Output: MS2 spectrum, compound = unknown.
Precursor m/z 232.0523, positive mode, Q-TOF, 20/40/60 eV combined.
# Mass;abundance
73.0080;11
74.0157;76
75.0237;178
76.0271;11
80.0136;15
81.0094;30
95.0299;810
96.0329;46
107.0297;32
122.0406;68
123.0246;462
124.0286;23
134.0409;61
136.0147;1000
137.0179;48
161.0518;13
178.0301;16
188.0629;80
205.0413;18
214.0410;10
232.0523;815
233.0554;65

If [M+H-CH3OH]+ is correct, the neutral compound is 232.0523 + 31.0189 = 263.0712 Da.
Got 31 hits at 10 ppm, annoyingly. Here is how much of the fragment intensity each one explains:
C5H16ClFN5O2P -0.7 ppm, 58%
C9H11F2N3O4 -2.0 ppm, 89%
C12H10FN3O3 +2.4 ppm, 93%
C10H15FNO4P -3.9 ppm, 56%
C11H15ClFNO3 -4.6 ppm, 53%
Final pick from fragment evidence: C12H10FN3O3, at +2.4 ppm, RDBE 9.
Assign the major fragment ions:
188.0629 C10H7FN3+, loss of carbon dioxide (CO2)
136.0147 C5H2N3O2+, loss of C6H5F
123.0246 C7H4FO+, loss of C4H3N3O
122.0406 C7H5FN+, loss of C4H2N2O2
95.0299 C6H4F+, loss of C5H3N3O2
Fragment-to-structure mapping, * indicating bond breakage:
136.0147 *C(=O)Nc1c[nH]nc1C(*)=O
123.0246 *C(=O)c1cccc(F)c1
95.0299 *c1cccc(F)c1
Solution: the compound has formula C12H10FN3O3 and SMILES COC(=O)c1n[nH]cc1NC(=O)c1cccc(F)c1.
